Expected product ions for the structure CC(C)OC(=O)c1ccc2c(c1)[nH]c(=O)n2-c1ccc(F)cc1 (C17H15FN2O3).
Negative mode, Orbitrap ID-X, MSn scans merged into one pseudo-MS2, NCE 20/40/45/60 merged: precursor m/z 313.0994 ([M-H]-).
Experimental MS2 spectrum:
227.0627	100
271.0521	51
133.0408	22
132.0330	18
313.0993	7
41.9984	5
90.0349	2
184.0568	2
164.0506	2
